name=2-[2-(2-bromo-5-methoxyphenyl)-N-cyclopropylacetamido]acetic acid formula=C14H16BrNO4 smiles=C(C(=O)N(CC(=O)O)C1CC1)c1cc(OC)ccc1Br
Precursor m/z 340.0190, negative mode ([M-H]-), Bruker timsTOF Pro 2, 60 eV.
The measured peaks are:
big peaks (30-100%):
78.9179, 114.0559
mid-size peaks (5-30%):
86.0249, 209.9317
Collision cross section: 178.3
